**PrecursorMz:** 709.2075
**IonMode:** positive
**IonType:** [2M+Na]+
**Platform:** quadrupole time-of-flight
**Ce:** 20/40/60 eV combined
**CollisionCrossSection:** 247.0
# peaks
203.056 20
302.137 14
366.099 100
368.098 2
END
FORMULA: C15H21NO6S
FRAGMENTS: 366.099 C15H21NNaO6S+
SMILES: COC(=O)c1cccc(OC)c1NS(=O)(=O)CC1CCCCO1
NAME: methyl 3-methoxy-2-[(oxan-2-yl)methanesulfonamido]benzoate
